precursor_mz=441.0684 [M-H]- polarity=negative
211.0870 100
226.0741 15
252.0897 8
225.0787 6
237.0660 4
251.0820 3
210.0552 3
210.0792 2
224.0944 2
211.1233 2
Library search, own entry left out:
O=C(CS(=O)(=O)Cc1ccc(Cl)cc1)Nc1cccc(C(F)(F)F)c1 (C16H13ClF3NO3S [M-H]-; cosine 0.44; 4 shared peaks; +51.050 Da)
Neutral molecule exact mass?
442.0754
Candidate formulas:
C19H13F2N6O3P (+0.4 ppm), C22H19ClN2O4S (+0.6 ppm), C25H16Cl2N4 (+1.1 ppm), C18H9F3N8O3 (+1.6 ppm), C23H20ClO5P (+4.5 ppm); 173 CHNOPSFCl formulas within 5 ppm
Write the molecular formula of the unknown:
C22H19ClN2O4S
What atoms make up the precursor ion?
C22H18ClN2O4S-
What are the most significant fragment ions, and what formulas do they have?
252.0897 C15H12N2O2-, 237.0660 C14H9N2O2-, 211.0870 C13H11N2O-
Which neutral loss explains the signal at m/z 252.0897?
C7H6ClO2S
Inferred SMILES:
Cc1ccc2c(c1)N(C)C(=O)c1cc(NS(=O)(=O)Cc3ccccc3Cl)ccc1O2
Instrument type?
Orbitrap ID-X
Energy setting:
NCE 60%
